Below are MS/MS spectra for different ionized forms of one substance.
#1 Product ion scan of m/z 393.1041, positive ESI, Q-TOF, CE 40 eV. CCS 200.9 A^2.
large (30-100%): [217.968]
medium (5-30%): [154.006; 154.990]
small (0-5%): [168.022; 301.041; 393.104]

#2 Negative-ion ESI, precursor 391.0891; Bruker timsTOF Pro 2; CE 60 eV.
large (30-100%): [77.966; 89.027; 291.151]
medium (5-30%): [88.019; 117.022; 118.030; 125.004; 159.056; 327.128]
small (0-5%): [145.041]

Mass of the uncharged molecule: 392.0968 from 393.1041 as [M+H]+; 392.0964 from 391.0891 as [M-H]-.
1. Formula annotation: C19H21ClN2O3S
2. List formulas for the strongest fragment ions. from the [M+H]+ precursor, 301.041 C12H14ClN2O3S+; 217.968 C7H5ClNO3S+; 154.006 C7H5ClNO+
3. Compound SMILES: Cc1ccccc1C1CCN(C(=O)c2ccc(S(N)(=O)=O)c(Cl)c2)CC1
4. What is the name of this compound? 2-chloro-4-[4-(2-methylphenyl)piperidine-1-carbonyl]benzene-1-sulfonamide
